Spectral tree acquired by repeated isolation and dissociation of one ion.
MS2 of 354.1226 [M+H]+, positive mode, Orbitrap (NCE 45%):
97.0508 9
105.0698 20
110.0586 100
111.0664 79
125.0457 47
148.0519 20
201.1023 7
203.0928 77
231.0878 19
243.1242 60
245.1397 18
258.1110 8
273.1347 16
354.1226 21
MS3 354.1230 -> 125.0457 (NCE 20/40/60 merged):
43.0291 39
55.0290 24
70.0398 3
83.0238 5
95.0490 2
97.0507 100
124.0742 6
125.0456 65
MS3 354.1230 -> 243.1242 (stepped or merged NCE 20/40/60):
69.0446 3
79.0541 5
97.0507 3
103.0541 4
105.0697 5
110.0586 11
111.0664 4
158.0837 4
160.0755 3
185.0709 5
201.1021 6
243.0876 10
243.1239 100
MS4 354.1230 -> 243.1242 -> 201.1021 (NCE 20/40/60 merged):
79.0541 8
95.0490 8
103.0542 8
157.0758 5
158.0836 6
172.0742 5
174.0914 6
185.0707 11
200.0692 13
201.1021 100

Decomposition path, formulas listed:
C14H20N5O4S+ -(C10H15NO3S)-> C4H5N4O+
C14H20N5O4S+ -(CH5NO3S)-> C13H15N4O+ -(CH2N2)-> C12H13N2O+
Q: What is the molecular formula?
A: C14H19N5O4S
Q: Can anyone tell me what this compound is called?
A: Gefapixant
Q: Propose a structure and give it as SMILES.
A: COc1cc(C(C)C)c(Oc2cnc(N)nc2N)cc1S(N)(=O)=O
